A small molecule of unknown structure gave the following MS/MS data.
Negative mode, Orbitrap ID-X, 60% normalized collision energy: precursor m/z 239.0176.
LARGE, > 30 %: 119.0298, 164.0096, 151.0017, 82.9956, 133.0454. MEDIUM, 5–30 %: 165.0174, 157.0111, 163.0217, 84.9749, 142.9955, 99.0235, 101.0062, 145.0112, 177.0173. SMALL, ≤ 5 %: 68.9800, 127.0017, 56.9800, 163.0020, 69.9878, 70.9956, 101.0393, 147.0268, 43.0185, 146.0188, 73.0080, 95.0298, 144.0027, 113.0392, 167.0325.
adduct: [M-H]-
formula: C11H9FO3S
smiles: COCc1c(C(=O)O)sc2cccc(F)c12
